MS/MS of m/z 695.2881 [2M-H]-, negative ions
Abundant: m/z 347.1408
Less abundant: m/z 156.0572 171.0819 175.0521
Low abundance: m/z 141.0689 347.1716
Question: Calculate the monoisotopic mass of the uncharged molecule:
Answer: 348.1474
Question: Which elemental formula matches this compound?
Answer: C21H20N2O3
Question: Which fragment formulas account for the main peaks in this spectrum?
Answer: 347.1408 C21H19N2O3-; 175.0521 C9H7N2O2-; 171.0819 C12H11O-
Question: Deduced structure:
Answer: COc1ccc2cccc(CC(=O)Nc3ccc(C(N)=O)c(C)c3)c2c1
Question: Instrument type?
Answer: Bruker timsTOF Pro 2
Question: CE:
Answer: stepped 20/40/60 eV
Question: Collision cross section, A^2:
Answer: 256.7
